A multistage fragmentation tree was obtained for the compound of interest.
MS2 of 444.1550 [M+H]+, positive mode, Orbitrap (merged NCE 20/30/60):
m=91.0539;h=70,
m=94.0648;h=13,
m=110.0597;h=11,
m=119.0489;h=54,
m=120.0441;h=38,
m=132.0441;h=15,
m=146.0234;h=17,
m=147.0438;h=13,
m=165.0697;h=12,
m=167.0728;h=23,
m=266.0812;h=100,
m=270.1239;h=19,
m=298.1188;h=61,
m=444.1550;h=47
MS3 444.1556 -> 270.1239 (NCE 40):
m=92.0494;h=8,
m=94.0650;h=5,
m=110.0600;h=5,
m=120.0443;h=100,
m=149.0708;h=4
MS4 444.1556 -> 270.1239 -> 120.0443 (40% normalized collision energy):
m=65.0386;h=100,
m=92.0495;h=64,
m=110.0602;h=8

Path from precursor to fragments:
C25H22N3O5+ -(C10H6O3)-> C15H16N3O2+ -(C8H10N2O)-> C7H6NO+
Question: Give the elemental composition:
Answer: C25H21N3O5
Question: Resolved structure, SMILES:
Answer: CC1Oc2ccc(NC(=O)c3cccc(NC(=O)C4Cc5ccccc5O4)c3)cc2NC1=O
